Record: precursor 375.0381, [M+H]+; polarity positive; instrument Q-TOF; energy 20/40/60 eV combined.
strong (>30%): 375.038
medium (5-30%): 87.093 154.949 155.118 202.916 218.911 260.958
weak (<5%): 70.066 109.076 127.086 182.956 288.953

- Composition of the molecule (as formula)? C14H19BrN2O3S
- Proposed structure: NC1CCN(C(=O)CCCS(=O)(=O)c2ccc(Br)cc2)C1
- Library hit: 1-(3-aminopyrrolidin-1-yl)-4-(4-bromobenzenesulfonyl)butan-1-one
